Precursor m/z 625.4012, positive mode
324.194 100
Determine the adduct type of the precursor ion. [2M+Na]+
Identify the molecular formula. C19H27NO2
Assigned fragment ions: 324.194 C19H27NNaO2+
Instrument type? Bruker timsTOF Pro 2
Energy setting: 20/40/60 eV combined
Collision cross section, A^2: 244.8
